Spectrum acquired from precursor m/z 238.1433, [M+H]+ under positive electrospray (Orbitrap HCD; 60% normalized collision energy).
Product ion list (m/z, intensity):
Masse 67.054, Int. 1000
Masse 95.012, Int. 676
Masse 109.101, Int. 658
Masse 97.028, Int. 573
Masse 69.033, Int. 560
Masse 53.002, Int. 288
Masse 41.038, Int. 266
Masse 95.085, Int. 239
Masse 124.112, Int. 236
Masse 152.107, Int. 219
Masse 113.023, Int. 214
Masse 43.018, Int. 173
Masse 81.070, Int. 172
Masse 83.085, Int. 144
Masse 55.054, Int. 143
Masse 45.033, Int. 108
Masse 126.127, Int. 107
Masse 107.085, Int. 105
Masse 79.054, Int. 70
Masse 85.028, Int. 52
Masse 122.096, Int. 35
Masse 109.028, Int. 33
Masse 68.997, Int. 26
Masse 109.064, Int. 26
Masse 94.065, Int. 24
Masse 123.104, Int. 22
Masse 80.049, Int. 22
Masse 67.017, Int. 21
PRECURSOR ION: C13H20NO3+
FORMULA: C13H19NO3
RDBE: 5
SMILES: O=C(O)C1(C(=O)N2CC3CCCCC3C2)CC1
